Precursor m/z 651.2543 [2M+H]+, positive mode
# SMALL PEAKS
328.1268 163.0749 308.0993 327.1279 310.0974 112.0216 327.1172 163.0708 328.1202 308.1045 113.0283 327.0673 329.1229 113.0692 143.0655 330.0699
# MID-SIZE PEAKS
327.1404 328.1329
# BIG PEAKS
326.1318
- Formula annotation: C18H19N3OS
- Major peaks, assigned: 326.1318 C18H20N3OS+
- Report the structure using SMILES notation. Cc1ncc(CN(C)C(=O)NCc2ccc3ccccc3c2)s1
- Instrument: Bruker timsTOF Pro 2
- Which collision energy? 40 eV
